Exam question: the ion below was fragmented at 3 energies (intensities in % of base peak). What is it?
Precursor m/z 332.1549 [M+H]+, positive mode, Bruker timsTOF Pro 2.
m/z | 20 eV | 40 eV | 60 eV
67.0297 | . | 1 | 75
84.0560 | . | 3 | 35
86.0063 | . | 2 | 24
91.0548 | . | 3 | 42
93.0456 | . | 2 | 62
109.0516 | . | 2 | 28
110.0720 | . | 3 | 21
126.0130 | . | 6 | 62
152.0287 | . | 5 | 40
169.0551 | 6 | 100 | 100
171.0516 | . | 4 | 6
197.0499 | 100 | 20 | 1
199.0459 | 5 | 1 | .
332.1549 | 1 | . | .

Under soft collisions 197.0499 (C7H9N4OS+) leads; under hard collisions 169.0551 (C6H9N4S+) leads.
Which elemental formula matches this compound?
C16H21N5OS
Any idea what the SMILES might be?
CC(Sc1nc(N)cc(N)n1)C(=O)NCC(C)c1ccccc1
What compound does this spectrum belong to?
2-[(4,6-diaminopyrimidin-2-yl)sulfanyl]-N-(2-phenylpropyl)propanamide
